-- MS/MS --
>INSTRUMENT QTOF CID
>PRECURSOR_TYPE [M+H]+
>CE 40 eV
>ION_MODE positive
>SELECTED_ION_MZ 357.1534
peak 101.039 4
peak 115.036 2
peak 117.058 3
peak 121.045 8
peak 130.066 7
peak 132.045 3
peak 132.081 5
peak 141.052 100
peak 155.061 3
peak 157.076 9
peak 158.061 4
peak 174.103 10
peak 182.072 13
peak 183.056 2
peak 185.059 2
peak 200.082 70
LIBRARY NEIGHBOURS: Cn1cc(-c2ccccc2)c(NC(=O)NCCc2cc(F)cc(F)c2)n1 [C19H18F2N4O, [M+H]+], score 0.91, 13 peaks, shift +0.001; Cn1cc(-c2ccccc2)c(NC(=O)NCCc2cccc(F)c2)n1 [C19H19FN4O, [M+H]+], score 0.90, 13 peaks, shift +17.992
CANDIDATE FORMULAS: C16H19F3N4O2 (+0.3 ppm), C11H25FN6O2S2 (-0.9 ppm), C19H18F2N4O (+3.5 ppm), C16H22F2N4OS (-5.9 ppm), C15H27Cl2FN2O2 (+7.8 ppm); 72 CHNOPSFCl formulas within 10 ppm
FORMULA: C19H18F2N4O
FRAGMENTS: 200.082 C11H10N3O+, 182.072 C11H8N3+, 174.103 C10H12N3+, 157.076 C10H9N2+, 141.052 C8H7F2+
NAME: 1-[2-(3,4-difluorophenyl)ethyl]-3-(1-methyl-4-phenyl-1H-pyrazol-3-yl)urea
SMILES: Cn1cc(-c2ccccc2)c(NC(=O)NCCc2ccc(F)c(F)c2)n1
